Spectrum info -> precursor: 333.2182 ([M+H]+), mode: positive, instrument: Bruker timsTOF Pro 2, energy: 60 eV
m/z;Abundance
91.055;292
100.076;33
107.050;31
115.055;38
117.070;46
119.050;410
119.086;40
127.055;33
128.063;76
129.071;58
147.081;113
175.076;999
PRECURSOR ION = C19H29N2O3+
FRAGMENTS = 175.076 C11H11O2+, 147.081 C10H11O+, 129.071 C10H9+, 128.063 C10H8+, 119.086 C9H11+, 119.050 C8H7O+, 117.070 C9H9+, 91.055 C7H7+
FORMULA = C19H28N2O3
GROUPS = amide; tertiary amine; benzene ring; morpholine
SMILES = CC(CNC(=O)c1cccc(C2CCOC2)c1)CN1CCOCC1
